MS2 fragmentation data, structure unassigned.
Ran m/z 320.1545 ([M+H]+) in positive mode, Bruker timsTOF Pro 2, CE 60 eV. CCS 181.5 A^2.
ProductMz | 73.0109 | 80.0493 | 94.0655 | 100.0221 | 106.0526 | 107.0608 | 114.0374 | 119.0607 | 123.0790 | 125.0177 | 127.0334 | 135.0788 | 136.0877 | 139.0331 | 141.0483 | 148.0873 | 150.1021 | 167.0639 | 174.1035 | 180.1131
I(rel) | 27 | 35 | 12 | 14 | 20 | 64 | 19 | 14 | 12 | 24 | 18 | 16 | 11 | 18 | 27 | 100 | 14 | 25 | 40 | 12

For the [M+H]+ case the neutral comes to 320.1545 - 1.0073 = 319.1472 Da.
Within 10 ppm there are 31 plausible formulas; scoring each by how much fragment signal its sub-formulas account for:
C15H21N5OS +1.7 ppm, 100%
C12H22FN5O2S -1.9 ppm, 92%
C13H26N3O2PS -3.5 ppm, 92%
C13H23FN3O3P +3.5 ppm, 73%
Fragments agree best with C15H21N5OS, which has 8 rings plus double bonds and a +1.7 ppm error.
Explaining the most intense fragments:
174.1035 C10H12N3+, loss of C5H10N2OS
167.0639 C8H11N2S+, loss of C7H11N3O
148.0873 C8H10N3+, loss of C7H12N2OS
141.0483 C6H9N2S+, loss of C9H13N3O
107.0608 C6H7N2+, loss of C9H15N3OS
Bond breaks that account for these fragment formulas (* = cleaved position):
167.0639 *CCN(CC*)c1nc(C)cs1
107.0608 *Cc1nc(*)cc(C)n1
The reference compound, COCc1nc(C)cc(N2CCN(c3nc(C)cs3)CC2)n1, has the formula C15H21N5OS.
